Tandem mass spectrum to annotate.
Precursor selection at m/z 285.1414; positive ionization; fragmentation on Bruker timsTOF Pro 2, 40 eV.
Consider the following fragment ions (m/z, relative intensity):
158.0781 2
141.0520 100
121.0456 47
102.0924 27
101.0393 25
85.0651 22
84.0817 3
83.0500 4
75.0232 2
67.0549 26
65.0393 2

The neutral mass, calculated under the [M+H]+ assumption, is 285.1414 - 1.0073 = 284.1341 Da.
Formula: C14H18F2N2O2, +1.7 ppm, RDBE 6 (one of 22 candidates at 10 ppm).
Main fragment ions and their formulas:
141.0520 C8H7F2+, loss of C6H12N2O2
102.0924 C5H12NO+, loss of C9H7F2NO
85.0651 C5H9O+, loss of C9H10F2N2O
83.0500 C5H7O+, loss of C9H12F2N2O
67.0549 C5H7+, loss of C9H12F2N2O2
Fragment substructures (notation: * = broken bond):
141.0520 *CCc1cc(F)ccc1F
102.0924 *NCC1CCOC1
85.0651 *CC1CCOC1
83.0500 *CC1CCOC1
All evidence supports C14H18F2N2O2 with the connectivity O=C(NCCc1cc(F)ccc1F)NCC1CCOC1.
